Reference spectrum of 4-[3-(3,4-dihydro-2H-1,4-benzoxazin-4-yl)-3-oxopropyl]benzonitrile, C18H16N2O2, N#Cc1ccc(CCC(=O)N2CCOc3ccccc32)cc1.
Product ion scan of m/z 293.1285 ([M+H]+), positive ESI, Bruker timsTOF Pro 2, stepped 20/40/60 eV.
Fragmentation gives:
77.0386 13 C6H5+
79.0541 3 C6H7+
80.0495 3 C5H6N+
89.0384 3 C7H5+
91.0546 5 C7H7+
92.0502 6 C6H6N+
103.0544 33 C8H7+
104.0493 4 C7H6N+
106.0654 43 C7H8N+
108.0809 3 C7H10N+
116.0497 10 C8H6N+
130.0656 63 C9H8N+
136.0762 100 C8H10NO+
158.0605 3 C10H8NO+
293.1286 75 C18H17N2O2+
Collision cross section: 170.4
